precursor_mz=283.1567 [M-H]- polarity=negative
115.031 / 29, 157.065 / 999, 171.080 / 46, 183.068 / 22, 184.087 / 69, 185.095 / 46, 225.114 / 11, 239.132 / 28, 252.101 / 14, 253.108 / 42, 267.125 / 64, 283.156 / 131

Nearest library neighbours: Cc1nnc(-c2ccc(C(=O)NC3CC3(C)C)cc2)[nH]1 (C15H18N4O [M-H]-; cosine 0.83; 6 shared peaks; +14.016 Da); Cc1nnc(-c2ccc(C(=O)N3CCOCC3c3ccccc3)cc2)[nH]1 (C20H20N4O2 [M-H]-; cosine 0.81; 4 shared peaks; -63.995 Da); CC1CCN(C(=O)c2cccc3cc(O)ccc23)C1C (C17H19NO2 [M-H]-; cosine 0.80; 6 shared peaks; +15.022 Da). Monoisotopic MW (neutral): 284.1637. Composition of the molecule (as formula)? C16H20N4O. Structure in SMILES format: Cc1nnc(-c2ccc(C(=O)NC3(C(C)C)CC3)cc2)[nH]1. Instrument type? Bruker timsTOF Pro 2. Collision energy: 40 eV. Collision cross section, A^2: 194.4.
